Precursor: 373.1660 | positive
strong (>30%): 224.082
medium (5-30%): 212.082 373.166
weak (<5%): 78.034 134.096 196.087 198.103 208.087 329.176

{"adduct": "[M+H]+", "formula": "C22H20N4O2", "precursor_ion": "C22H21N4O2+", "fragments": "224.082 C13H10N3O+, 212.082 C12H10N3O+, 196.087 C12H10N3+", "smiles": "Cc1cccc(NC(=O)Cn2c(=O)n(-c3ccccc3)c3ncccc32)c1C", "instrument": "Orbitrap ID-X", "collision_energy": "NCE 45%"}
